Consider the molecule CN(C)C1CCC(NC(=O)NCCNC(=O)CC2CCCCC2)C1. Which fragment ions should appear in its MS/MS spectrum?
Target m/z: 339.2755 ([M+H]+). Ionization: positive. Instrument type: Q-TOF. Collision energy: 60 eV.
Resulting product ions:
mz = 65.039,67.055,71.073,83.086,84.081,86.060,87.055,97.101,112.112,155.118,168.139
Height = 5,35,18,2,4,6,10,10,83,100,30
